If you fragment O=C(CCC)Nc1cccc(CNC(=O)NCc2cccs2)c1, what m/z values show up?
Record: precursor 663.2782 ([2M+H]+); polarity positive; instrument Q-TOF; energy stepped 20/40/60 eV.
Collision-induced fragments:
s 30-100%: m/z 332.1429 [C17H22N3O2S+] / 97.0107 [C5H5S+] / 272.1105
m 5-30%: m/z 176.1072 [C11H14NO+] / 315.1163 [C17H19N2O2S+] / 202.0692 / 289.1377 / 219.1140 [C12H15N2O2+]
